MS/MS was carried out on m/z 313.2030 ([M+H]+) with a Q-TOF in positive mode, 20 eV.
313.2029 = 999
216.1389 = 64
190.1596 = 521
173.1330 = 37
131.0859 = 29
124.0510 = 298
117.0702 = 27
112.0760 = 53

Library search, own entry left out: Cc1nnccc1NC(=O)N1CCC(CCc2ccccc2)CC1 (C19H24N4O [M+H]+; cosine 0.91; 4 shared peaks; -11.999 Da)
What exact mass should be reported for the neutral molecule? 312.1950
State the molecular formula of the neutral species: C18H24N4O
Annotate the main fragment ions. 216.1389 C14H18NO+, 190.1596 C13H20N+, 124.0510 C5H6N3O+
Which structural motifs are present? urea; benzene ring; piperidine; pyrazole
Give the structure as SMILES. Cn1cc(NC(=O)N2CCCCC2CCc2ccccc2)cn1
